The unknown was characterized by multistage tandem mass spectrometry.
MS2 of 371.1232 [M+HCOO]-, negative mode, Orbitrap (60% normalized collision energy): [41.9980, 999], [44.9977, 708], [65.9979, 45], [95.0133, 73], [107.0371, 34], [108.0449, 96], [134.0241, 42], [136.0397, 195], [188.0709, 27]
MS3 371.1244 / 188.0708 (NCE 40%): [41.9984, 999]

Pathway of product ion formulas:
C19H19N2O6-, minus C8H9NO4 gives C11H10NO2-
1. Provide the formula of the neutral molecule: C18H18N2O4
2. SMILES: O=C(NCC1(O)CCc2ccccc21)Nc1ccc2c(c1)OCO2
